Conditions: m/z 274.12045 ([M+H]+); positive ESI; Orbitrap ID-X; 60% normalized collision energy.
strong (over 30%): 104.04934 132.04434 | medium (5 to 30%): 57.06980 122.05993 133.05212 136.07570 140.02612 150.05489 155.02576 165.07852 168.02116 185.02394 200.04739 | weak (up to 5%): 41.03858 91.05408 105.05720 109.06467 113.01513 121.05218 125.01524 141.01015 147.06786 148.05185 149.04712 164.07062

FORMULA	C13H20ClNO3
SMILES	COc1c(O)ccc(C(O)CNC(C)(C)C)c1Cl
